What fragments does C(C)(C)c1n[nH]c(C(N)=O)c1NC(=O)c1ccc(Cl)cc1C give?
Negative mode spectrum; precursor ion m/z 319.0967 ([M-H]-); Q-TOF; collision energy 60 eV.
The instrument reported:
- large [above 30% of base peak]: 133.0509 [C6H5N4-]; 150.0667 [C7H8N3O-]
- medium [5-30%]: 106.0287; 108.0212 [C4H2N3O-]; 122.0731 [C6H8N3-]; 125.0146; 133.0162 [C5HN4O-]; 134.0369; 142.0274; 144.0437; 148.0505 [C7H6N3O-]; 150.0132 [C8H5ClN-]; 175.0615 [C8H7N4O-]; 241.0104; 244.0255; 257.0240 [C12H6ClN4O-]; 258.0266; 286.0369 [C14H9ClN3O2-]
- small [below 5%]: 124.0875 [C6H10N3-]
Ion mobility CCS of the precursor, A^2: 186.3
